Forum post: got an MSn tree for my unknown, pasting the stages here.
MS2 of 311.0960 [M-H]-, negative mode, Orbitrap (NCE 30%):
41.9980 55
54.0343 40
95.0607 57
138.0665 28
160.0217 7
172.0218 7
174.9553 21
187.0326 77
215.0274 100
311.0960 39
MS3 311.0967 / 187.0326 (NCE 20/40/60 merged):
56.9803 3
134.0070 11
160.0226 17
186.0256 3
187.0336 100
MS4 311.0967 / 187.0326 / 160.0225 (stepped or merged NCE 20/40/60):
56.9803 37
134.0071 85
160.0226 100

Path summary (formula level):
C16H15N4OS-, minus C6H8N2O gives C10H7N2S-, minus CHN gives C9H6NS-
1. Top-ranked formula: C16H16N4OS
2. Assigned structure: c1cscc1-c1ncccc1CNC(=O)c1cc(C)nn1C
